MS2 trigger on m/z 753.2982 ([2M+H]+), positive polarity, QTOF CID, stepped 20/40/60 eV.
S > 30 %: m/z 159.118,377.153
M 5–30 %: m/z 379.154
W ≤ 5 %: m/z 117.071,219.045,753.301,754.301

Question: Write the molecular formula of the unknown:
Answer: C19H24N2O4S
Question: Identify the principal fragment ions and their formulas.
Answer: 377.153 C19H25N2O4S+; 159.118 C12H15+
Question: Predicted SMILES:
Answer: CC(NC(=O)c1coc(S(=O)(=O)N(C)C)c1)c1ccc2c(c1)CCCC2
